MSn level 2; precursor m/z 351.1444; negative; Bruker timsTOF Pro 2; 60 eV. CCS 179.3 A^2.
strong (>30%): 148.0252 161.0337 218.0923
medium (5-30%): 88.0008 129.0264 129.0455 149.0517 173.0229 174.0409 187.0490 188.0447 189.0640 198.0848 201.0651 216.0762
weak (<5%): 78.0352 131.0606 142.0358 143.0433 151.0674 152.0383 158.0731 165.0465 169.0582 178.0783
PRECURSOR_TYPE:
[M-H]-
What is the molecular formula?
C17H19F3N4O
2D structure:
CCc1cnccc1C(=O)N1CCCC(c2ncc(C(F)(F)F)[nH]2)C1
